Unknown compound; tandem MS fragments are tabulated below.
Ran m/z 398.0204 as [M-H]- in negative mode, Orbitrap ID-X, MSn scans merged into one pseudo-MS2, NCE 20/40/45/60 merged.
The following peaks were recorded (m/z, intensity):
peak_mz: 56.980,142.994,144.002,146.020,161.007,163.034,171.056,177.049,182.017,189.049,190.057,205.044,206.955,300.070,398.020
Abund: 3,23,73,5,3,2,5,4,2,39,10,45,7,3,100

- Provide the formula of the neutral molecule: C16H15ClFN3O2S2
- Canonical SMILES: [nH]1nc(-c2c(C)sc(C)c2S(=O)(=O)Nc2ccc(F)c(Cl)c2)cc1C
- Name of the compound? N-(3-chloro-4-fluorophenyl)-2,5-dimethyl-4-(3-methyl-1H-pyrazol-5-yl)thiophene-3-sulfonamide
